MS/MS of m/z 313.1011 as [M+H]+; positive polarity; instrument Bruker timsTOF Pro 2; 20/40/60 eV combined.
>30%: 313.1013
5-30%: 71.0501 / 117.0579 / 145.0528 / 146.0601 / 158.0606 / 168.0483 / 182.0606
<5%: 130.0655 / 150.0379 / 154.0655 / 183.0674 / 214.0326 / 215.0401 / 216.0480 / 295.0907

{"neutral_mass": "312.0932", "fragments": "168.0483 C8H10NOS+; 158.0606 C10H8NO+; 146.0601 C9H8NO+; 145.0528 C9H7NO+; 117.0579 C8H7N+; 71.0501 C4H7O+", "formula": "C17H16N2O2S", "smiles": "c1cc(OCc2csc(C3CCCO3)n2)c2cccnc2c1"}
